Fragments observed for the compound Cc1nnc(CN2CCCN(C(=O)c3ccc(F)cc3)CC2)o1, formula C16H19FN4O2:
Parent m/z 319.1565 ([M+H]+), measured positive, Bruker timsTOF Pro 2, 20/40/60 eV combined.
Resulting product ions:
MID-SIZE PEAKS, 5-30%: 319.157 [C16H20FN4O2+],180.083 [C10H11FNO+],95.030 [C6H4F+]
BIG PEAKS, 30-100%: 235.125 [C13H16FN2O+],192.082 [C11H11FNO+],123.025 [C7H4FO+]
Collision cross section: 171.7
